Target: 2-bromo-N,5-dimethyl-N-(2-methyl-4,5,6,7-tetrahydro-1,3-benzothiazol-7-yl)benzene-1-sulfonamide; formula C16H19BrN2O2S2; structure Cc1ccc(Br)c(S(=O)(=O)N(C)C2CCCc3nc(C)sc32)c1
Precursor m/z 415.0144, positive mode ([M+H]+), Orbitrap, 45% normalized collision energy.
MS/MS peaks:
peaks = {70.065: 4, 113.029: 3, 139.033: 9, 140.053: 2, 149.107: 6, 152.053: 16, 153.048: 19, 153.061: 32, 154.056: 67, 167.064: 100, 181.080: 16, 182.087: 42}
